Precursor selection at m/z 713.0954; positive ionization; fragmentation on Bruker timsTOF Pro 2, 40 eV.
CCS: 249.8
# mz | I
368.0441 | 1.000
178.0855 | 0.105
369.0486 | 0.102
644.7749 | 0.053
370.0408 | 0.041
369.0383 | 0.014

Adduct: [2M+Na]+
Formula: C15H17Cl2NO4
Precursor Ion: C30H34Cl4N2NaO8+
Smiles: C(=O)(c1cc(Cl)cc(Cl)c1)N(CCC(=O)O)C1CCOCC1
